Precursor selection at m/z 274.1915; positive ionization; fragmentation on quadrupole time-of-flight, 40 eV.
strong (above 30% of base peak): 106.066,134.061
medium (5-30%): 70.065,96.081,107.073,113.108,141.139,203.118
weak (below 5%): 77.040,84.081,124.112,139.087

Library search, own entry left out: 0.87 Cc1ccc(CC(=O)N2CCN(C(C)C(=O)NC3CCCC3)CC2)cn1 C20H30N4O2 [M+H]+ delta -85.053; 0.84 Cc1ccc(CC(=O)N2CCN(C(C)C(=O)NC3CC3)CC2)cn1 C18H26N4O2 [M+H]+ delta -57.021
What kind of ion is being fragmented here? [M+H]+
Assigned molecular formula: C16H23N3O
Major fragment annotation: 134.061 C8H8NO+; 113.108 C6H13N2+; 106.066 C7H8N+
Can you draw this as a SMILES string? C1CC(N2CCCC2)CN1C(=O)Cc1cnccc1C
